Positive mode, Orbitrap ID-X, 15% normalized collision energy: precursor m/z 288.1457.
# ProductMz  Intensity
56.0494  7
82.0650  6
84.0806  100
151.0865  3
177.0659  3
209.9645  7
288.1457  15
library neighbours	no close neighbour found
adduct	[M+H]+
neutral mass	287.1382
formula	C14H17N5O2
fragments	84.0806 C5H10N+, 82.0650 C5H8N+, 56.0494 C3H6N+
diagnostic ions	84.0806 = tetrahydropyridinium (piperidine type)
smiles	C1(n2cc(C(=O)Nc3ccccc3O)nn2)CCNCC1
